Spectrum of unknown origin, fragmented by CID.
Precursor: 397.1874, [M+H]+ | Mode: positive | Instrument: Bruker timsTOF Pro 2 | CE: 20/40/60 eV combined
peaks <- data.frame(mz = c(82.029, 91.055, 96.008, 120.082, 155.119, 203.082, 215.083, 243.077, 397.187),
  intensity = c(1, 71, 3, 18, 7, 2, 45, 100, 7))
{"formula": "C21H24N4O4", "smiles": "CN1CC2C(CCCN2C(=O)Cn2c(=O)ccn(Cc3ccccc3)c2=O)C1=O"}
